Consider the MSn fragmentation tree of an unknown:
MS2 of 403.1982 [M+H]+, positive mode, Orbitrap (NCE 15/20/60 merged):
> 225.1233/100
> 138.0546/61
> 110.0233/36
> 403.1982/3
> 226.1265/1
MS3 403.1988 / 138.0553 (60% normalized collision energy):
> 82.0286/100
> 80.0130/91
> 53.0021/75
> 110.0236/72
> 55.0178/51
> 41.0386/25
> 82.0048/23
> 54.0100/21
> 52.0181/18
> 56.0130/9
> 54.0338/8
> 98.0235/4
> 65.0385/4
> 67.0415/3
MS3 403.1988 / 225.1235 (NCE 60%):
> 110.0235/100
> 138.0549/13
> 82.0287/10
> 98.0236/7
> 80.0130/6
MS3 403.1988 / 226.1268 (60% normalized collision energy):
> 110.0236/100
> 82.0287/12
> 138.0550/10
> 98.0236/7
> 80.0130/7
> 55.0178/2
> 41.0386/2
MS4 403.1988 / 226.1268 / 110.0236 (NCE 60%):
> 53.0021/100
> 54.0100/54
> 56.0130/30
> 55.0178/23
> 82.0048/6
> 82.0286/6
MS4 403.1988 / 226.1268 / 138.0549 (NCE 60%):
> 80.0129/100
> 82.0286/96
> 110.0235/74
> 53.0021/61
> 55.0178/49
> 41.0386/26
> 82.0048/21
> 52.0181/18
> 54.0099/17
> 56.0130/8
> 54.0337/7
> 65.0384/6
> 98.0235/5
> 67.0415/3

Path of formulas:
C20H27N4O5+, minus C13H19N3O3 gives C7H8NO2+
C20H27N4O5+, minus C9H10N2O2 gives C11H17N2O3+
- Determine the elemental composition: C20H26N4O5
- Annotation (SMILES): Cc1cc(N2CC34C=CC(O3)C(C(=O)NCCCN3CCOCC3)C4C2=O)no1
